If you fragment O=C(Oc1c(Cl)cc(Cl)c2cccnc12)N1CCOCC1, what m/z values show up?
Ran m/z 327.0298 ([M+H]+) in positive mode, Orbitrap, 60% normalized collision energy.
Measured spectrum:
# ≤ 5 %
213.982; 195.971; 45.033
# 5–30 %
114.054; 42.034
# > 30 %
70.028
